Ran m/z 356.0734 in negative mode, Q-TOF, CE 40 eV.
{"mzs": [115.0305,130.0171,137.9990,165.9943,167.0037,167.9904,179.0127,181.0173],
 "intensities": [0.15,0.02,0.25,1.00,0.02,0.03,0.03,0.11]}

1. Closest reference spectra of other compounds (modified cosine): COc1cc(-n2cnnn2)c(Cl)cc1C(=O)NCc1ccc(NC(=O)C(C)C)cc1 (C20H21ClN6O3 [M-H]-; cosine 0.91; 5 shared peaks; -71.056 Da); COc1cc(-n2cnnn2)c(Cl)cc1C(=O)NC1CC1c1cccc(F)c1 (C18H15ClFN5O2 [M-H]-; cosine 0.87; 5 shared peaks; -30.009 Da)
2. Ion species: [M-H]-
3. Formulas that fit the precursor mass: C14H14ClF2N5O2 (+0.7 ppm), C10H15F3N5O4P (-2.0 ppm), C12H10F3N7O3 (+2.7 ppm), C10H16FN3O10 (-3.6 ppm), C12H24NO5PS2 (-7.5 ppm); 108 CHNOPSFCl formulas within 10 ppm
4. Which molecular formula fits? C14H14ClF2N5O2
5. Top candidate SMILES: COc1cc(-n2cnnn2)c(Cl)cc1C(=O)NC1CCCC1(F)F
